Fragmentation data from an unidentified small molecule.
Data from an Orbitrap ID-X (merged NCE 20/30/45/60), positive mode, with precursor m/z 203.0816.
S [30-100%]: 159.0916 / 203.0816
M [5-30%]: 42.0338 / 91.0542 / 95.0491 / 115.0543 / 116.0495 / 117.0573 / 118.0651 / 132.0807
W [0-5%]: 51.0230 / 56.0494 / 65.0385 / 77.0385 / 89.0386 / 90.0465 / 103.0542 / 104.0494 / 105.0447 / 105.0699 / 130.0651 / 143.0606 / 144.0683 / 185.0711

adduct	[M+H]+
neutral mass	202.0742
precursor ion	C11H11N2O2+
fragments	185.0711 C11H9N2O+, 159.0916 C10H11N2+
neutral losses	H2O (water) to 185.0711, CO2 (carbon dioxide) to 159.0916
diagnostic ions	77.0385 = phenyl
formula	C11H10N2O2
rdbe	8
groups	carboxylic acid, benzene ring, pyrazole
smiles	Cn1ncc(C(=O)O)c1-c1ccccc1
name	1-Methyl-5-phenyl-1H-pyrazole-4-carboxylic acid
